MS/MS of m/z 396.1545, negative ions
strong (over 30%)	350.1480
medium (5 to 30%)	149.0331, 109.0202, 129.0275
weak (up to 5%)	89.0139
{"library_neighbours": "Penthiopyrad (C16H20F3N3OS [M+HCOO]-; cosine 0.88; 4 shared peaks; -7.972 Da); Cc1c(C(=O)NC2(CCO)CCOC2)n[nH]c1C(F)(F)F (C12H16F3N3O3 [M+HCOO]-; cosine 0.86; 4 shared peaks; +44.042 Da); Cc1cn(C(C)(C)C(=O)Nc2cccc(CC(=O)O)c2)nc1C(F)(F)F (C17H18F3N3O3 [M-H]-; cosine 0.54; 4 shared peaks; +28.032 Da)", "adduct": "[M+HCOO]-", "neutral_mass": "351.1558", "formula": "C18H20F3N3O", "precursor_ion": "C19H21F3N3O3-", "fragments": "350.1480 C18H19F3N3O-, 149.0331 C5H4F3N2-, 109.0202 C5H2FN2-", "groups": "amide, benzene ring, pyrazole, trifluoromethyl", "smiles": "O=C(NCC1(c2ccccc2)CCCC1)c1cnn(CC(F)(F)F)c1", "name": "N-[(1-phenylcyclopentyl)methyl]-1-(2,2,2-trifluoroethyl)-1H-pyrazole-4-carboxamide", "instrument": "Bruker timsTOF Pro 2", "collision_energy": "stepped 20/40/60 eV", "ccs": "189.8"}
